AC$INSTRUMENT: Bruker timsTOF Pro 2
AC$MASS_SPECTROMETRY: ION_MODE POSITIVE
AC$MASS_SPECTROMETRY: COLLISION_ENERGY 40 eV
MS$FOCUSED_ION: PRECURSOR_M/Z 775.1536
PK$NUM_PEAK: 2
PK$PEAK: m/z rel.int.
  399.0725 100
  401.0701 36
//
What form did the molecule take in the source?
[2M+Na]+
What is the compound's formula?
C18H17ClN2O5
Determine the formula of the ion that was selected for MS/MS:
C36H34Cl2N4NaO10+
Sum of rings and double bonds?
11
